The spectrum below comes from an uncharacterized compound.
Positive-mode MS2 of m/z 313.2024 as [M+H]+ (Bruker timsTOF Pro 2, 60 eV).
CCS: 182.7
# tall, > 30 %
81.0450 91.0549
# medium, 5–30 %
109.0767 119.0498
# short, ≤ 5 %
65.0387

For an [M+H]+ ion, the uncharged species has mass 313.2024 - 1.0073 = 312.1951 Da.
10 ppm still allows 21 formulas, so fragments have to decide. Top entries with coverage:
C18H24N4O +0.4 ppm, 100%
C15H25FN4O2 -3.3 ppm, 100%
C16H29N2O2P -4.9 ppm, 100%
C11H21FN10 +5.3 ppm, 92%
C17H29ClN2O -5.5 ppm, 92%
Coverage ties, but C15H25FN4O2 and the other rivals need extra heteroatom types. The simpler C18H24N4O is right (+0.4 ppm; RDBE 9).
Annotated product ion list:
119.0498 C8H7O+, loss of C10H18N4
109.0767 C6H9N2+, loss of C12H16N2O
91.0549 C7H7+, loss of C11H18N4O
81.0450 C4H5N2+, loss of C14H20N2O
Substructures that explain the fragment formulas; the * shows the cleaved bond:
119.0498 *C(=O)c1ccc(C)cc1
109.0767 *Cc1ccnn1CC
91.0549 *c1ccc(C)cc1
What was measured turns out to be CCn1nccc1CN1CCN(C(=O)c2ccc(C)cc2)CC1, i.e. C18H24N4O.
